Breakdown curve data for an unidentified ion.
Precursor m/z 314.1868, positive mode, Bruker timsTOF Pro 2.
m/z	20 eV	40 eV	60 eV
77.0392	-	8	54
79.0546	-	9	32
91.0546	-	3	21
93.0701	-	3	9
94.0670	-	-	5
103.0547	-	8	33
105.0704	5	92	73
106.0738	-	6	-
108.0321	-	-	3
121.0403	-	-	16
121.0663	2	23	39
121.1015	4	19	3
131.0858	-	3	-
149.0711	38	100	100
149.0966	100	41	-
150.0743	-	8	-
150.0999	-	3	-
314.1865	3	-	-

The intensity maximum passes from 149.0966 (C10H13O+) at low energy to 149.0711 (C8H9N2O+) at high energy.
ADDUCT: [M+H]+
FRAGMENTS: 149.0966 C10H13O+; 149.0711 C8H9N2O+; 121.1015 C9H13+; 121.0663 C8H9O+; 121.0403 C6H5N2O+; 105.0704 C8H9+; 103.0547 C8H7+; 91.0546 C7H7+
FORMULA: C18H23N3O2
SMILES: CCOc1cc(C)ccc1CNC(=O)c1cnn2c1CCCC2
